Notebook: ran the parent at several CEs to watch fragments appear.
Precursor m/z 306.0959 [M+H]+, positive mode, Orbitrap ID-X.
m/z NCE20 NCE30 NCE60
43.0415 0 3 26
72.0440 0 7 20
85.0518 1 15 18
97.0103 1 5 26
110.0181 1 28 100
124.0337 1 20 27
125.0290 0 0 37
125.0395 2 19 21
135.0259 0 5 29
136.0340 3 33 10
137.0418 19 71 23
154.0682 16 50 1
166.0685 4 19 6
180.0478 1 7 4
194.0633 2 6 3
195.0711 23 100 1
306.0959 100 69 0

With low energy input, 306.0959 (C16H17FNO2S+) is the prominent product ion; with high energy input, 110.0181 (C6H6S+) is.
What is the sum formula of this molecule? C16H16FNO2S. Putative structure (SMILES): O=C(COc1ccc(F)cc1)N1CCC(c2ccsc2)C1.
